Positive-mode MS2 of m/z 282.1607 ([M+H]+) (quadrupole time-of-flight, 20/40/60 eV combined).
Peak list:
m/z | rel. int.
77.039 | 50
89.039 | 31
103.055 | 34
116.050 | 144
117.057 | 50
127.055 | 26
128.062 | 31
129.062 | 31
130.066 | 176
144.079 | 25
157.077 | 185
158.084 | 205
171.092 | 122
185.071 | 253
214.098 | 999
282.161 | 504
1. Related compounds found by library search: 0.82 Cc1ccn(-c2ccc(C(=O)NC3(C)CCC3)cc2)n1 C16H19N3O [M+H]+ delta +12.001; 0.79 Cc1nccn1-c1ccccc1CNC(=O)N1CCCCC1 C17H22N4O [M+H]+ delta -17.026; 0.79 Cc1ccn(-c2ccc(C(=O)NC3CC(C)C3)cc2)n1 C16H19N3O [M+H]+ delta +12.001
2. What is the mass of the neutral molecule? 281.1528
3. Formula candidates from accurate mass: C17H19N3O (+2.2 ppm), C15H24NO2P (-3.7 ppm), C11H21F2N3O3 (-6.0 ppm); 15 CHNOPSFCl formulas within 10 ppm
4. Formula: C17H19N3O
5. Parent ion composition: C17H20N3O+
6. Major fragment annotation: 214.098 C12H12N3O+, 185.071 C11H9N2O+, 158.084 C10H10N2+
7. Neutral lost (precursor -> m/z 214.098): C5H8
8. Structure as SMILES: Cn1nc(-c2ccccc2)cc1C(=O)N1CCC12CCC2
